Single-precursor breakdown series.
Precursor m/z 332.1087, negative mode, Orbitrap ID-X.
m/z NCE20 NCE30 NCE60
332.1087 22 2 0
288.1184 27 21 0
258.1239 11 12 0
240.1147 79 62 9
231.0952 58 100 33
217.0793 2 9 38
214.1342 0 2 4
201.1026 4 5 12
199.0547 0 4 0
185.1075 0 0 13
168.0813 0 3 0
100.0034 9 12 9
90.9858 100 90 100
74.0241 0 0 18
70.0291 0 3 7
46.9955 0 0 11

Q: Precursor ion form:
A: [M-H]-
Q: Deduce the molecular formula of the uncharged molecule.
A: C16H19N3O3S
Q: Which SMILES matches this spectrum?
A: CCC1CCc2nc(SCC(=O)NCC(=O)O)c(C#N)cc2C1
Q: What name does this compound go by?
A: ({[(3-cyano-6-ethyl-5,6,7,8-tetrahydro-2-quinolinyl)sulfanyl]acetyl}amino)acetic acid
